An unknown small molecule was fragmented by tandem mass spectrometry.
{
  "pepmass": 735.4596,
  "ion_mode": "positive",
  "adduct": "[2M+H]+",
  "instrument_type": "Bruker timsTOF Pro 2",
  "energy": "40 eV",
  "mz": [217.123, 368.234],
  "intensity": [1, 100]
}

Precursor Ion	C44H59N6O4+
Fragments	368.234 C22H30N3O2+
Formula	C22H29N3O2
Smiles	Cn1cc(C2CCN(C(=O)c3ccc(OCC4CCCCC4)cc3)C2)cn1
Name	4-{1-[4-(cyclohexylmethoxy)benzoyl]pyrrolidin-3-yl}-1-methyl-1H-pyrazole
